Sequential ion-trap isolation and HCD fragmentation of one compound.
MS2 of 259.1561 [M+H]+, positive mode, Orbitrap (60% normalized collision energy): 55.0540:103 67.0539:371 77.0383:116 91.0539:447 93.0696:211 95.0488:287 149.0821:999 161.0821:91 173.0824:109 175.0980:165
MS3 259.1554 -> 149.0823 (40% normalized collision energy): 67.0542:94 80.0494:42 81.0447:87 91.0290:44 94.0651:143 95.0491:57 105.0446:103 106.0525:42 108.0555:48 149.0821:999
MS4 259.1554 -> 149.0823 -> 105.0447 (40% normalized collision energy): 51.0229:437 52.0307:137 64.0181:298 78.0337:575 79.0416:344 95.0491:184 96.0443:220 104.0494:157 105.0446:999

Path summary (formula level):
C14H19N4O+ -(C7H10O)-> C7H9N4+ -(CH4N2)-> C6H5N2+
- From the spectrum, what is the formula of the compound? C14H18N4O
- Elucidated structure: Cc1nnc(N2C3CCC2CC(O)C3)c(C#N)c1C
